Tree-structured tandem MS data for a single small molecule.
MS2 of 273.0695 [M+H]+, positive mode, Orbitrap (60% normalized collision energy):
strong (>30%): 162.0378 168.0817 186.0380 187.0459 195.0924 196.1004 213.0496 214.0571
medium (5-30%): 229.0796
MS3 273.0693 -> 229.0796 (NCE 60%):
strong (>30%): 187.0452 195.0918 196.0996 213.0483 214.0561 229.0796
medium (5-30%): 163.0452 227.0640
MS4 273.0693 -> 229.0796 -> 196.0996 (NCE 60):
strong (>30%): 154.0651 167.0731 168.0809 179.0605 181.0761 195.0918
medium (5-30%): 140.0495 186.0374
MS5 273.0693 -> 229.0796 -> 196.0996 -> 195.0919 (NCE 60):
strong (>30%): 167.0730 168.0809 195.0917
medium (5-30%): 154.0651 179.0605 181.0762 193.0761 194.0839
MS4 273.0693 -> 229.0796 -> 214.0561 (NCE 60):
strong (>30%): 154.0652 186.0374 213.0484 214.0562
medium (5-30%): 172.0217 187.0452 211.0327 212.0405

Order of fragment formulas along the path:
C14H13N2O2S+ -(CO2)-> C13H13N2S+ -(HS)-> C13H12N2+ -(H)-> C13H11N2+
C14H13N2O2S+ -(CO2)-> C13H13N2S+ -(CH3)-> C12H10N2S+
{"formula": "C14H12N2O2S", "smiles": "Cc1cc(C)c2c(-n3cccc3)c(C(=O)O)sc2n1"}
